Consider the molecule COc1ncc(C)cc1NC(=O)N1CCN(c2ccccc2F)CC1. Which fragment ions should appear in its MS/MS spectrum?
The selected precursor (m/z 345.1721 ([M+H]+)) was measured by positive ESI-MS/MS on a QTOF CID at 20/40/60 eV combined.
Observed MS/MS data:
**tall (>30%)** 150.043 [C7H6N2O2+] 165.067 [C8H9N2O2+]
**medium (5-30%)** 138.072 [C8H9FN+] 181.114 [C10H14FN2+]
**short (<5%)** 79.042 94.053 [C5H6N2+] 105.046 106.053 [C6H6N2+] 122.047 [C6H6N2O+] 133.040 137.072 [C7H9N2O+] 345.173 [C18H22FN4O2+]
CCS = 191.2
